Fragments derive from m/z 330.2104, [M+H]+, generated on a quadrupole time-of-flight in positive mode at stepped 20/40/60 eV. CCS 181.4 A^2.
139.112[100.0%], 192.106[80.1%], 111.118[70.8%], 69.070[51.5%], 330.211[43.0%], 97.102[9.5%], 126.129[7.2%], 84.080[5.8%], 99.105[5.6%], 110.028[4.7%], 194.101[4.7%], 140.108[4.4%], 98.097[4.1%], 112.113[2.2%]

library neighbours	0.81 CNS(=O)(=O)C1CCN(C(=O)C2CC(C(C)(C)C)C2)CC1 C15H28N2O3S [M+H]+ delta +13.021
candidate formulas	C15H25F2N5O (+1.2 ppm), C17H31NO3S (+2.0 ppm), C13H30F2N3O2P (-3.8 ppm), C18H24FN5 (+4.7 ppm), C15H30F3NOS (+9.4 ppm); 15 CHNOPSFCl formulas within 10 ppm
formula	C17H31NO3S
fragments	192.106 C8H18NO2S+; 139.112 C9H15O+; 111.118 C8H15+; 97.102 C7H13+; 69.070 C5H9+
smiles	CCC1(CC)CN(C(=O)CC2CCCCCC2)CCS1(=O)=O
